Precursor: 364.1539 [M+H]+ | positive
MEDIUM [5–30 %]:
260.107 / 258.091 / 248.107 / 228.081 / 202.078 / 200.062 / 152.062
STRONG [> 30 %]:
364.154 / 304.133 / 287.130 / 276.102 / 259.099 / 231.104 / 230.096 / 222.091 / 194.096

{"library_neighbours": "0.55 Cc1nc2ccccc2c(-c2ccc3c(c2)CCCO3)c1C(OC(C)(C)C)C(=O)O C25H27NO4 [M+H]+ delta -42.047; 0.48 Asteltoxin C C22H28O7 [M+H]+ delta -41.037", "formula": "C22H21NO4", "smiles": "COC(=O)C(O)c1c(C)nc2ccccc2c1-c1ccc2c(c1)CCCO2", "instrument": "Orbitrap ID-X, MSn scans merged into one pseudo-MS2", "collision_energy": "stepped or merged NCE 20/40/60"}
